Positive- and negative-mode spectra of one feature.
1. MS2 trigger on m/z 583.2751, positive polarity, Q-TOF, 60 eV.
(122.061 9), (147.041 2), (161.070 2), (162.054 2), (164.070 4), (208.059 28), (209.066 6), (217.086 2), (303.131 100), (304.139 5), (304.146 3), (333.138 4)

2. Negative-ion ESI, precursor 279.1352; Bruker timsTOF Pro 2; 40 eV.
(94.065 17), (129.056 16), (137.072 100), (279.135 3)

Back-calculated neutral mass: 280.1429 from 583.2751 as [2M+Na]+; 280.1425 from 279.1352 as [M-H]-.
{"formula": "C14H20N2O4", "fragments": "from the [M-H]- precursor, 137.072 C7H9N2O-; 129.056 C6H9O3-; 94.065 C6H8N-", "smiles": "Cc1ccc(C(=O)NCC2(C(=O)O)CCOCC2)n1C"}
